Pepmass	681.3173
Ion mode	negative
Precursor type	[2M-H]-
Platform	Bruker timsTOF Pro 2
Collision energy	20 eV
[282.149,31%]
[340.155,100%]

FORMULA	C20H23NO4
GROUPS	carboxylic acid; amide; benzene ring
SMILES	CCc1cccc(C)c1NC(=O)c1cc(C)c(OCC(=O)O)c(C)c1
